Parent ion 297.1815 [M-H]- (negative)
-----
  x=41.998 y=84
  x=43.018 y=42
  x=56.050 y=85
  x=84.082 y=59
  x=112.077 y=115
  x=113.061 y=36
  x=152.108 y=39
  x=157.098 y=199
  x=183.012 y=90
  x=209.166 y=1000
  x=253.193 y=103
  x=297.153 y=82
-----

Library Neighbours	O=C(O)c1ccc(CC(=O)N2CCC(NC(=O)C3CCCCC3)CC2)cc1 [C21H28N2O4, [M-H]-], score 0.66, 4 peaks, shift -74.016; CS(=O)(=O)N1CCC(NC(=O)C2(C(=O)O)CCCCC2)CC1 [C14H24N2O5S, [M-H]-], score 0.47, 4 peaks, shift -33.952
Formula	C15H26N2O4
Precursor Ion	C15H25N2O4-
Fragments	253.193 C14H25N2O2-, 209.166 C12H21N2O-, 157.098 C7H13N2O2-, 112.077 C6H10NO-, 56.050 C3H6N-
Smiles	CC1OC(C)C(C(=O)N2CCCN(CC(=O)O)CC2)C1C
Instrument	Orbitrap ID-X
Collision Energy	45% (normalized)
